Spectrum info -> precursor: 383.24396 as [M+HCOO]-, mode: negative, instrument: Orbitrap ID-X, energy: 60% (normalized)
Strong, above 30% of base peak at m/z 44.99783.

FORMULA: C20H34O4
RDBE: 4
CLASS: Organic oxygen compounds > Organooxygen compounds > Alcohols and polyols
SMILES: CC(CO)C1CCC2(C)CC3C(CO)CC(O)C3C(C)(O)CC=C12
NAME: 17-hydroxycyclooctatin, (rel)-
